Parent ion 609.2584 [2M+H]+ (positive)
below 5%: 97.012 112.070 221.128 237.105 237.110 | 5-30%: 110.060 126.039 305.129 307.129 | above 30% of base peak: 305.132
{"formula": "C16H20N2O2S", "precursor_ion": "C32H41N4O4S2+", "smiles": "O=C(NC1CCCC1)N(Cc1ccco1)Cc1cccs1", "instrument": "Bruker timsTOF Pro 2", "collision_energy": "20 eV", "ccs": "243.8"}
